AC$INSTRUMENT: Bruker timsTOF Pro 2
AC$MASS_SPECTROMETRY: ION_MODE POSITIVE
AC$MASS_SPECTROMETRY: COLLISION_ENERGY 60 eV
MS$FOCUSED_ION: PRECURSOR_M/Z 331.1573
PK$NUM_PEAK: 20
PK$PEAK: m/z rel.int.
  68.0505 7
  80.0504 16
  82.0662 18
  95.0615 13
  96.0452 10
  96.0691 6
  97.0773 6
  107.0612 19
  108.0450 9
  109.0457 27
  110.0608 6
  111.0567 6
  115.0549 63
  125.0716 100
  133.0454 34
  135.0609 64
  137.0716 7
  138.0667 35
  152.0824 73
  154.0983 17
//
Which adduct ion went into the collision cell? [M+H]+
Candidate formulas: C18H23N2O2P (+0.9 ppm), C11H27ClN4O3S (+2.4 ppm), C17H19FN4O2 (+2.5 ppm), C17H22N4OS (-4.3 ppm), C20H26S2 (+7.4 ppm); 52 CHNOPSFCl formulas within 10 ppm
Molecular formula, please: C17H19FN4O2
Structure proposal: Cn1nc(O)c2c1CN(C(=O)NC1CCc3c(F)cccc31)CC2
